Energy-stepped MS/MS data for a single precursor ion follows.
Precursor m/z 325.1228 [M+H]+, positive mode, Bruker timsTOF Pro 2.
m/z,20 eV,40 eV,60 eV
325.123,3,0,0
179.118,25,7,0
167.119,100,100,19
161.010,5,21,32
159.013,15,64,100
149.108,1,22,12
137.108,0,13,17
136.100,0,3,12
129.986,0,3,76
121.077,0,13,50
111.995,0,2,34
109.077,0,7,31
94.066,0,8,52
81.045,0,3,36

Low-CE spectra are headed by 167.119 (C9H15N2O+); high-CE spectra are headed by 159.013 (C6H5ClFN2+).
Major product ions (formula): 179.118 C10H15N2O+; 167.119 C9H15N2O+; 159.013 C6H5ClFN2+; 137.108 C8H13N2+; 136.100 C8H12N2+; 129.986 C5H2ClFN+; 111.995 C5H3ClN+; 109.077 C6H9N2+
Molecular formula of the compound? C15H18ClFN4O
Assigned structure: CCn1cc(C2OCCC2CNc2ncc(Cl)cc2F)cn1
Name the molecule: rac-5-chloro-N-{[(2R,3S)-2-(1-ethyl-1H-pyrazol-4-yl)oxolan-3-yl]methyl}-3-fluoropyridin-2-amine
